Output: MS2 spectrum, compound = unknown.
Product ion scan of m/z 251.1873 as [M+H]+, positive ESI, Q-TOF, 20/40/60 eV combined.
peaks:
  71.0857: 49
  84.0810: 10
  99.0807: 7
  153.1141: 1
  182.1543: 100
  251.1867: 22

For [M+H]+ the neutral molecule weighs 251.1873 - 1.0073 = 250.1800.
A 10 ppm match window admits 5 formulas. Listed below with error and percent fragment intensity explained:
C10H23FN4O2 -1.9 ppm, 40%
C13H22N4O +2.6 ppm, 100%
C11H27N2O2P -4.0 ppm, 40%
C12H26O5 +8.0 ppm, 29%
The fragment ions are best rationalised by C13H22N4O (delta +2.6 ppm, RDBE 5).
Consistent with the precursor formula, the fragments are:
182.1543 C11H20NO+, loss of C2H3N3
99.0807 C6H11O+, loss of C7H12N4
84.0810 C5H10N+, loss of C8H13N3O; tetrahydropyridinium (piperidine type)
71.0857 C5H11+, loss of C8H12N4O
Spectrum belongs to 2,2-dimethyl-1-[3-(1H-1,2,4-triazol-1-yl)piperidin-1-yl]butan-1-one (C13H22N4O); structure given as CCC(C)(C)C(=O)N1CCCC(n2cncn2)C1.
